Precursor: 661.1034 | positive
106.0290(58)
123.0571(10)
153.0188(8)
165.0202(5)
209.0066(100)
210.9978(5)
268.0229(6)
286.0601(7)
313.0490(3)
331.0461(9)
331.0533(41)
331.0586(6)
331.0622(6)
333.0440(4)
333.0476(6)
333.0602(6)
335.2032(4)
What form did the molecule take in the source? [2M+H]+. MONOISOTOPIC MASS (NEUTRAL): 330.0474. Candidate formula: C16H11FN2O3S. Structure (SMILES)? O=C(NCc1c(C(=O)O)sc2cccc(F)c12)c1cccnc1. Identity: 4-fluoro-3-{[(pyridin-3-yl)formamido]methyl}-1-benzothiophene-2-carboxylic acid. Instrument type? Bruker timsTOF Pro 2. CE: 60 eV. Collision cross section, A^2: 251.5.
